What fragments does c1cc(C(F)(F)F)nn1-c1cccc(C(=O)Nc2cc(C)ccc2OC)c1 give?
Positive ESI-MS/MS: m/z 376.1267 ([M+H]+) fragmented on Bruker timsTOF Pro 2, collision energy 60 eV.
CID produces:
89.040 3
116.051 17
133.046 5
134.042 4
141.046 6
142.053 23
144.025 4
164.032 12
165.030 3
171.036 5
184.038 15
185.037 3
191.042 100
210.041 3
211.049 55
239.043 5
CCS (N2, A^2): 188.5
